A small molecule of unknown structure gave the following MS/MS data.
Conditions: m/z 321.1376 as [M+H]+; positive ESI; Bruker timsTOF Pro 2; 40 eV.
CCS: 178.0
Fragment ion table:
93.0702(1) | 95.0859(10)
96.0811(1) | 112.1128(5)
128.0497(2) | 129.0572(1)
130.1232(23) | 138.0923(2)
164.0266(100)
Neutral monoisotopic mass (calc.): 320.1292
Calculated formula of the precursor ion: C17H22ClN2O2+
Seeing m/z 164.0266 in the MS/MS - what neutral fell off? C8H15NO2
Empirical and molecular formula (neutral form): C17H21ClN2O2
Functional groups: amide, alcohol, benzene ring, indole, piperidine, aryl chloride
What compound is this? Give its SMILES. CC1CC(CO)CCN1C(=O)Cc1c[nH]c2ccc(Cl)cc12
